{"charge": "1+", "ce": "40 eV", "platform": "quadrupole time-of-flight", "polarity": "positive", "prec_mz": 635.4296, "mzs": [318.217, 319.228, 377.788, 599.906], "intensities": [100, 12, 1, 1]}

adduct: [2M+H]+
neutral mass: 317.2103
formula: C18H27N3O2
fragments: 318.217 C18H28N3O2+
